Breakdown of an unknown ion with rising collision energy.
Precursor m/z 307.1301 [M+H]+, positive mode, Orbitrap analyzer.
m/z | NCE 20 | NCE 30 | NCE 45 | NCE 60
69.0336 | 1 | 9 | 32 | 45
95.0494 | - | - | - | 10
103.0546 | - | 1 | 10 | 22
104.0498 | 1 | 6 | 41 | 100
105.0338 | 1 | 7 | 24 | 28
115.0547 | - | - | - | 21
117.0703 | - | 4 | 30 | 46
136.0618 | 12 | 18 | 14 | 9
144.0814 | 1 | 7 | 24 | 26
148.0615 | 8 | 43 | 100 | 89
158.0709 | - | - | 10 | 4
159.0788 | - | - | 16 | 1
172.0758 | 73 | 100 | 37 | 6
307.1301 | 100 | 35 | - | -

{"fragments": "172.0758 C11H10NO+, 148.0615 C6H6N5+, 144.0814 C10H10N+, 136.0618 C5H6N5+", "formula": "C16H14N6O", "smiles": "c1ccc(-c2nc(CCNc3ncnc4[nH]ncc34)co2)cc1"}
